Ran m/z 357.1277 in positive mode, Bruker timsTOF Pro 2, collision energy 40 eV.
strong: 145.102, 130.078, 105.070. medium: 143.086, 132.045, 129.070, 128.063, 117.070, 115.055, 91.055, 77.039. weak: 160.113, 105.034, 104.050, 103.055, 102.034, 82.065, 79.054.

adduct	[M+H]+
formula	C19H20N2O3S
smiles	Cc1cccc(C2CCCN2S(=O)(=O)Cc2noc3ccccc23)c1
